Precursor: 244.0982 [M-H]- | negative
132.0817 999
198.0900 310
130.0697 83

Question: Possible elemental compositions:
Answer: C14H15NO3 (+1.2 ppm), C7H15N7OS (-1.6 ppm), C12H17F2NS (+2.0 ppm), C9H15F4NO2 (+6.5 ppm), C8H17F2NO5 (-8.2 ppm); 12 CHNOPSFCl formulas within 10 ppm
Question: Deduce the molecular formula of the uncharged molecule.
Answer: C14H15NO3
Question: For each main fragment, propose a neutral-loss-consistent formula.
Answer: 132.0817 C9H10N-
Question: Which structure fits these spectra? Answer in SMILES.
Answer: Cc1cccc2c1CCN2C(=O)C1(C(=O)O)CC1
Question: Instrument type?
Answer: Bruker timsTOF Pro 2
Question: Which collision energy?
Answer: 20 eV
Question: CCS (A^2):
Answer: 223.1
